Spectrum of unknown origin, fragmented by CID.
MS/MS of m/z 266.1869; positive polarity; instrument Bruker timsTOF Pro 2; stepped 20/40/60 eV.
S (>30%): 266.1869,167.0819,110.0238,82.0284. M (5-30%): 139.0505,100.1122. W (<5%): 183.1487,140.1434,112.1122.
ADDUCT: [M+H]+
FORMULA: C14H23N3O2
SMILES: N(CCCN1CCC(C)CC1)C(=O)c1cc(C)no1
NAME: 3-methyl-N-[3-(4-methylpiperidin-1-yl)propyl]-1,2-oxazole-5-carboxamide
